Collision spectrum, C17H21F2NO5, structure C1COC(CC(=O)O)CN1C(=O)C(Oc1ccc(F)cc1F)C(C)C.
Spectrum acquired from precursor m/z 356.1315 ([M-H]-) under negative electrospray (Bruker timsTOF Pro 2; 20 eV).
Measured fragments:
129.0159 ... 448 <C6H3F2O->
181.0659 ... 25
208.0776 ... 48 <C11H11FNO2->
209.0599 ... 310
211.0581 ... 206 <C11H9F2O2->
224.1081 ... 20
226.1088 ... 27 <C11H16NO4->
229.0678 ... 375
356.1318 ... 999 <C17H20F2NO5->
Collision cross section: 180.1
